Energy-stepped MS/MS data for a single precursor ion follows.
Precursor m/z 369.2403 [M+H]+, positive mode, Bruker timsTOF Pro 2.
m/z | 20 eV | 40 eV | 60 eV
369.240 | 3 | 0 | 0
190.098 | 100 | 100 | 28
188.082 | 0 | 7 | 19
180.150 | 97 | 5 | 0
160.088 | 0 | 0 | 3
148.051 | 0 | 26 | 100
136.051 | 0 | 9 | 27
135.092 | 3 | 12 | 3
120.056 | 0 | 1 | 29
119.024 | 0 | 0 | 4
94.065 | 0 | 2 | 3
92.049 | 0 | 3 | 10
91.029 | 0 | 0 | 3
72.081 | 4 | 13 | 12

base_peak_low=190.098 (C10H12N3O+); base_peak_high=148.051 (C7H6N3O+)
1. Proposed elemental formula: C20H28N6O
2. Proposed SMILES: CN(C)CCN(Cc1cccnc1)C(=O)Nc1cccnc1N1CCCC1
3. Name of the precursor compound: 3-[2-(dimethylamino)ethyl]-3-[(pyridin-3-yl)methyl]-1-[2-(pyrrolidin-1-yl)pyridin-3-yl]urea
